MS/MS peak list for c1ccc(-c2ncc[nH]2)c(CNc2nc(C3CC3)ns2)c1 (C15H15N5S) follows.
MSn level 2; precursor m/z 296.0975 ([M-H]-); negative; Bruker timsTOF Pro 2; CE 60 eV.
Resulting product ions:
over 30%: 155.0608 [C10H7N2-] / 143.0607 [C9H7N2-] / 140.0285 [C5H6N3S-]
5 to 30%: 168.0557 / 141.0451 [C9H5N2-]
up to 5%: 102.0348 [C7H4N-] / 98.0065
Collision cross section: 171.3
